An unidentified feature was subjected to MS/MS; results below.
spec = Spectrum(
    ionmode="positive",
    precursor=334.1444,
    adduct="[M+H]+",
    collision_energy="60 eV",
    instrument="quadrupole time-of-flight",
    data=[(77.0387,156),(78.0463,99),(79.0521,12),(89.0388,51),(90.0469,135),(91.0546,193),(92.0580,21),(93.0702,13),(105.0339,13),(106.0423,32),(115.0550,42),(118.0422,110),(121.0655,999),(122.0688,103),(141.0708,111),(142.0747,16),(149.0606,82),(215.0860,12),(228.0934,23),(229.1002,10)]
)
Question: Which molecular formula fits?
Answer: C21H19NO3
Question: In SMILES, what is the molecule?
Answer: c1cc(CC(=O)NCc2ccc(C(=O)OC)cc2)cc2ccccc12
